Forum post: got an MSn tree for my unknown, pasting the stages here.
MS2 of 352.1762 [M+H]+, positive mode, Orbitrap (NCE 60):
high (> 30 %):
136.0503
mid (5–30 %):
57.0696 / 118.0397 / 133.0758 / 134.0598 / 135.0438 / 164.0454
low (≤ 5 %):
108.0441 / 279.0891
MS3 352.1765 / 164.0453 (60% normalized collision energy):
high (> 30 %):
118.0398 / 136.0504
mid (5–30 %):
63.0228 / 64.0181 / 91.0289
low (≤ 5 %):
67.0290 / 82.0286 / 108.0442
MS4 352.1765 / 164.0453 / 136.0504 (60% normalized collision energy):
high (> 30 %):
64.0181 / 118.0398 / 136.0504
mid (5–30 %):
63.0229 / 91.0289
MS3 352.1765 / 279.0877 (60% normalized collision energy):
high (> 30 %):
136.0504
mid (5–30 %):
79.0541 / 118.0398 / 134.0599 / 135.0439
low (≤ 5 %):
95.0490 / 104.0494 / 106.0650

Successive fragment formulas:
C19H22N5O2+, minus C4H11N gives C15H11N4O2+
formula: C19H21N5O2
smiles: Cc1cc(C(=O)NCC(C)C)ccc1NC(=O)c1ccc2[nH]ncc2n1
